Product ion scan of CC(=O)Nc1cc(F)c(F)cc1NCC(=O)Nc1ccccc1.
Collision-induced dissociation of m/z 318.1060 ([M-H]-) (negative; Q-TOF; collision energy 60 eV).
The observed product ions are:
strong (>30%): 153.027 92.050
medium (5-30%): 181.022 166.036 113.016
weak (<5%): 128.032
